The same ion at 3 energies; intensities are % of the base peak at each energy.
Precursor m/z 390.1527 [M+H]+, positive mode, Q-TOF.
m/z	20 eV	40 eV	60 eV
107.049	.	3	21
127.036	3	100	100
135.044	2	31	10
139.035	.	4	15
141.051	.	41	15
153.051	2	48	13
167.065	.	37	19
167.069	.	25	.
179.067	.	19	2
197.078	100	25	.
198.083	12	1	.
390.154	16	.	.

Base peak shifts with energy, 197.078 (C11H11F2O+) first, then 127.036 (C7H5F2+) at the top of the ramp.
Fragments	197.078 C11H11F2O+, 179.067 C11H9F2+, 167.065 C10H9F2+, 153.051 C9H7F2+, 141.051 C8H7F2+, 139.035 C8H5F2+, 135.044 C8H7O2+, 127.036 C7H5F2+
Formula	C21H21F2NO4
Smiles	CN(Cc1ccc(C(=O)O)cc1)C(=O)C1(c2ccc(F)cc2F)CCOCC1
